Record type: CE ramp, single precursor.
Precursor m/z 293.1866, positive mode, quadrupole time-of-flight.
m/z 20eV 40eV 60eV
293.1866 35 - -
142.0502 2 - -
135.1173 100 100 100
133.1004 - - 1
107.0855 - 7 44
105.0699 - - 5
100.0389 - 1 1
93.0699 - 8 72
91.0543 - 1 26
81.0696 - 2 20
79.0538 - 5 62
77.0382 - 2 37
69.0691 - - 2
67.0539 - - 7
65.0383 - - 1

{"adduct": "[M+H]+", "formula": "C16H24N2O3", "smiles": "C1COC(=O)N1CCC(=O)NC12CC3CC(CC(C3)C1)C2"}
